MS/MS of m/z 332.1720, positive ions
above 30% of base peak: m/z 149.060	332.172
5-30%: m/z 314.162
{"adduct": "[M+H]+", "candidate_formulas": "C16H21N5O3 (+0.9 ppm), C16H29NO2S2 (+2.3 ppm), C13H22FN5O4 (-2.6 ppm), C14H26N3O4P (-4.1 ppm); 19 CHNOPSFCl formulas within 5 ppm", "formula": "C16H21N5O3", "smiles": "CCOc1ccc(C(=O)NCc2nc(OC)nc(N(C)C)n2)cc1", "instrument": "Orbitrap ID-X", "collision_energy": "20% (normalized)"}
